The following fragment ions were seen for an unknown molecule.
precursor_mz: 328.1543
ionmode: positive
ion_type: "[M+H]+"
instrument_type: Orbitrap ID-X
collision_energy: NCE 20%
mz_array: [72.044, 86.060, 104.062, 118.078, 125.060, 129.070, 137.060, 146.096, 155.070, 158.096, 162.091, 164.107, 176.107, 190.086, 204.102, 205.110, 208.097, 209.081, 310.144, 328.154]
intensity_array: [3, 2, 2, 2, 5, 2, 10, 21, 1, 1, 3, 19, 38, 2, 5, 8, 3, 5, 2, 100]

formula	C19H21NO4
smiles	COc1ccccc1OCC(=O)N1CCOC(c2ccccc2)C1
